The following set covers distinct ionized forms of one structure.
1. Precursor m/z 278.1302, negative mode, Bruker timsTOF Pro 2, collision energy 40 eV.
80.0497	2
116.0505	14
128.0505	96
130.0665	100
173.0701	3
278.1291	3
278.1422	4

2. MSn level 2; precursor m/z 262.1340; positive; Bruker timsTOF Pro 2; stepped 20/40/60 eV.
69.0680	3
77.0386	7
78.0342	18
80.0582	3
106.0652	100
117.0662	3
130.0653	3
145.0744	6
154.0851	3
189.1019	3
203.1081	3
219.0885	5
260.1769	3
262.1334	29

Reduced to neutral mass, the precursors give 279.1375 from 278.1302 as [M-H]-, 279.1373 from 262.1340 as [M+H-H2O]+.
Formula: C17H17N3O
Fragments: from the [M+H-H2O]+ precursor, 145.0744 C9H9N2+; 106.0652 C7H8N+; 78.0342 C5H4N+; 77.0386 C6H5+
Smiles: CC(NC(=O)Cc1c[nH]c2ccccc12)c1ccccn1
Name: 2-(1H-indol-3-yl)-N-[1-(pyridin-2-yl)ethyl]acetamide
